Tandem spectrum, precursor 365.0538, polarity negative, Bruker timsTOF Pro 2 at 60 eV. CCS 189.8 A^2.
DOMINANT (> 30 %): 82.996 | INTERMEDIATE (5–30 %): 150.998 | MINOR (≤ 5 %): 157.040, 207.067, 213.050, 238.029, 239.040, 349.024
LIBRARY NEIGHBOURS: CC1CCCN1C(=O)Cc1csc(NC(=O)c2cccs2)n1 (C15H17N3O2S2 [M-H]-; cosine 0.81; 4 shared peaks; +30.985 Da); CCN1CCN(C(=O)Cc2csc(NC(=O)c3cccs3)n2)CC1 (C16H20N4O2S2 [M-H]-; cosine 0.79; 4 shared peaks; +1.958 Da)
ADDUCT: [M-H]-
FORMULA: C18H14N4OS2
GROUPS: amide; benzene ring; thiophene; imidazole; thiazole
SMILES: Cn1ccnc1-c1sc(NC(=O)c2cccs2)nc1-c1ccccc1
